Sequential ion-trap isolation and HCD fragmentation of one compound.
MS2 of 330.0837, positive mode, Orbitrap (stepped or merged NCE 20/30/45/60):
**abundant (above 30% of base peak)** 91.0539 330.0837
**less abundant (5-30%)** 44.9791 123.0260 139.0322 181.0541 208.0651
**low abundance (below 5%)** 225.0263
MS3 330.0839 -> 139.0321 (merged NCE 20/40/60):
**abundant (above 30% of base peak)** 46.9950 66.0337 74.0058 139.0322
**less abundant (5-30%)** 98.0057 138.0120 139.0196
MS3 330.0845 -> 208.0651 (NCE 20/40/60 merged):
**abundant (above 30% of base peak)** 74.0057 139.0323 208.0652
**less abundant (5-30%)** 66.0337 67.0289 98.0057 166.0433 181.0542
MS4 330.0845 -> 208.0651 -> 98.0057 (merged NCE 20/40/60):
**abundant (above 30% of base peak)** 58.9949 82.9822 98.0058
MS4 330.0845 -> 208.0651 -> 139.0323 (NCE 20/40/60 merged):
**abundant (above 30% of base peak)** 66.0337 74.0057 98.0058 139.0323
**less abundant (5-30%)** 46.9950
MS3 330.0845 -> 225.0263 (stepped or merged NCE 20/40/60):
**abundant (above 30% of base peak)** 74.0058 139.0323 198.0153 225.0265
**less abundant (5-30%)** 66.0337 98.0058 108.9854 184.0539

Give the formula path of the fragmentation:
C15H16N5S2+ -(C9H9N3S)-> C6H7N2S+
C15H16N5S2+ -(C7H6S)-> C8H10N5S+ -(C2H3N3)-> C6H7N2S+
1. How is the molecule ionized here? [M+H]+
2. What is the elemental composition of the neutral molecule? C15H15N5S2
3. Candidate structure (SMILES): CSc1nc(C)cc(-n2cnc(SCc3ccccc3)n2)n1
